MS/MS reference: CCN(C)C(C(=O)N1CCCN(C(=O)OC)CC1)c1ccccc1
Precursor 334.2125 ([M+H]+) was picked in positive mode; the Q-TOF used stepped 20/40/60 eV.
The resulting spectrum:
strong (>30%): 148.113 [C10H14N+] 334.213 [C18H28N3O3+]
medium (5-30%): 120.082 [C8H10N+] 247.145 [C14H19N2O2+] 275.140 [C15H19N2O3+] 91.055 [C7H7+]
weak (<5%): 97.077 [C5H9N2+] 128.071 [C6H10NO2+] 157.098 [C7H13N2O2+]
Ion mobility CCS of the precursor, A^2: 172.5
